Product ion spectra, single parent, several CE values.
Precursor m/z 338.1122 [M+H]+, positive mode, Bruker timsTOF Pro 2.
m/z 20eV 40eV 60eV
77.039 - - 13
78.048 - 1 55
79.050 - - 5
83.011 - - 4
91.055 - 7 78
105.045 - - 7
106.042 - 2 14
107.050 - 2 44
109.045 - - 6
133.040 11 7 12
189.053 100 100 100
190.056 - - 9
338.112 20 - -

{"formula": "C16H14F3N3O2", "name": "4-cyano-1-methyl-N-{[3-(2,2,2-trifluoroethoxy)phenyl]methyl}-1H-pyrrole-2-carboxamide", "smiles": "Cn1cc(C#N)cc1C(=O)NCc1cccc(OCC(F)(F)F)c1"}
